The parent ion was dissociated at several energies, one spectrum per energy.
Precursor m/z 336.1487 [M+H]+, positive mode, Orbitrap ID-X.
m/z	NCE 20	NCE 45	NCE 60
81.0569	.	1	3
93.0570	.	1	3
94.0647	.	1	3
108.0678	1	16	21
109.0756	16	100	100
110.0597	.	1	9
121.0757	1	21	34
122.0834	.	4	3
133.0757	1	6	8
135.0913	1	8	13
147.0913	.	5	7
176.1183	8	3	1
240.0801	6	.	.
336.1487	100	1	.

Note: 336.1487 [C15H22N5O2S+] is the top peak at low CE, replaced by 109.0756 [C6H9N2+] once the energy is high.
FRAGMENTS: 135.0913 C8H11N2+, 121.0757 C7H9N2+, 109.0756 C6H9N2+, 108.0678 C6H8N2+
FORMULA: C15H21N5O2S
SMILES: Cc1ccnc(N2CCN(S(=O)(=O)c3c(C)cnn3C)CC2)c1
